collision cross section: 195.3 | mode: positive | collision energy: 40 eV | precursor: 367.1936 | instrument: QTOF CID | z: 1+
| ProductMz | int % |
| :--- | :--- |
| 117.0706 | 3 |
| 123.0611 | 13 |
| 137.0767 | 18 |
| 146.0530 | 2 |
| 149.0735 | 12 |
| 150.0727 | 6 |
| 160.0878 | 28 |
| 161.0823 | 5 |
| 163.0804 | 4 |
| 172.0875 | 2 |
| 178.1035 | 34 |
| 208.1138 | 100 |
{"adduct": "[M+H]+", "formula": "C21H23FN4O", "rdbe": "12", "smiles": "c1cccc(-c2nnc(CN3CCOC(c4ccc(F)c(C)c4)C3)n2C)c1"}
